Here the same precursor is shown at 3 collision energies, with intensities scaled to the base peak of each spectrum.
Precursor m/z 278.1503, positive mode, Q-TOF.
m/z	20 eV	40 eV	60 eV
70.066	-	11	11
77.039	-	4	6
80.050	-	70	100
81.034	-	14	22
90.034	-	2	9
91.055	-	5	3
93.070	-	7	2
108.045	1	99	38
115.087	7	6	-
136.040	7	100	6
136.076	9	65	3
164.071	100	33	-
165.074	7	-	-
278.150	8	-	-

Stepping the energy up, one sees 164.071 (C9H10NO2+) lose its lead to 80.050 (C5H6N+).
ADDUCT: [M+H]+
FORMULA: C14H19N3O3
SMILES: CCOc1cccc(CC(=O)NC2CCCNC2=O)n1
